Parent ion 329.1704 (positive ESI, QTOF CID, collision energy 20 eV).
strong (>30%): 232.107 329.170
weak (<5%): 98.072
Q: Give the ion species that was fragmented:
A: [M+H]+
Q: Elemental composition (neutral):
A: C14H19F3N6
Q: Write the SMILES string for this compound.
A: CCn1ncnc1CN1CCCC(c2ncc(C(F)(F)F)[nH]2)C1
